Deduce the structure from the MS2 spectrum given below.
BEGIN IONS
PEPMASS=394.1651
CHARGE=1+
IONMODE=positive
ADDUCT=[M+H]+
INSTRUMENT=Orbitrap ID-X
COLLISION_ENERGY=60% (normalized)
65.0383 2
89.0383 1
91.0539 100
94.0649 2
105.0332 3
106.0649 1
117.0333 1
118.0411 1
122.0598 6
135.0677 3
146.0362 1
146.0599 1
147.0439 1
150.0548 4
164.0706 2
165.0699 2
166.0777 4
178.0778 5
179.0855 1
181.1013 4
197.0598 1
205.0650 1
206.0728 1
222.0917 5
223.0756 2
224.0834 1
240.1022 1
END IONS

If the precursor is [M+H]+, then M = 394.1651 - 1.0073 = 393.1578 Da.
Formula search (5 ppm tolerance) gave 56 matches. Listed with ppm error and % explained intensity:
C23H23NO5 +0.5 ppm, 100%
C21H25F2NO2S +1.1 ppm, 99%
C16H23N7O3S -1.2 ppm, 99%
C17H24N5O4P +3.1 ppm, 99%
Fragment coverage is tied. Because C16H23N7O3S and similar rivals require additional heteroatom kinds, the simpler C23H23NO5 is chosen (+0.5 ppm; RDBE 13).
Sub-formulas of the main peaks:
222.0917 C15H12NO+, loss of C8H12O4
178.0778 C14H10+, loss of C9H14NO5
166.0777 C13H10+, loss of C10H14NO5
150.0548 C8H8NO2+, loss of C15H16O3
91.0539 C7H7+, loss of C16H17NO5; benzyl/tropylium
Class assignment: Organic acids and derivatives > Carboxylic acids and derivatives > Amino acids, peptides, and analogues
Identified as NC(C(=O)O)C(O)c1ccc(OCc2ccccc2)c(OCc2ccccc2)c1 (molecular formula C23H23NO5).
